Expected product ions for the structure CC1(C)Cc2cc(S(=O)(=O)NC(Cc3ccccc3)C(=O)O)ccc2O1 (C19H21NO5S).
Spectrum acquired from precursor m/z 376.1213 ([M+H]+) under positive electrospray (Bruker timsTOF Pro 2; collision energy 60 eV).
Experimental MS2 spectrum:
idx,m/z (Th),I
1,120.0815,100
2,103.0542,92
3,91.0534,44
4,117.0704,34
5,77.0390,27
6,147.0810,24
7,116.0627,20
8,107.0480,19
9,79.0539,16
10,121.0664,14
11,93.0690,14
12,132.0572,13
13,91.0584,13
14,263.0503,7
15,255.0983,5
CCS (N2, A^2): 192.8
